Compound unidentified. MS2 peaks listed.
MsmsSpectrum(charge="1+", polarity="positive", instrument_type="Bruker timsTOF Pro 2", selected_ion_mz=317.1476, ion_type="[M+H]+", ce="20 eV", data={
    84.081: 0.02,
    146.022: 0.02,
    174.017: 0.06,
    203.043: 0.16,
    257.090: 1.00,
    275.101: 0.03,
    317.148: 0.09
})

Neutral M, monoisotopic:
316.1399
Q: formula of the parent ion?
C15H20F3N2O2+
Peak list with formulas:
275.101 C12H14F3N2O2+, 257.090 C12H12F3N2O+, 203.043 C8H6F3N2O+, 174.017 C7H3F3NO+
State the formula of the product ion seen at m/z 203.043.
C8H6F3N2O+
What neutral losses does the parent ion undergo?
C3H6 (propene) to 275.101
Which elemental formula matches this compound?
C15H19F3N2O2
Unsaturation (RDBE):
6
Which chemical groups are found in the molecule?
amide; pyridine; piperidine; trifluoromethyl
Structure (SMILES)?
CC(C)OC1CCN(C(=O)c2ccc(C(F)(F)F)cn2)CC1
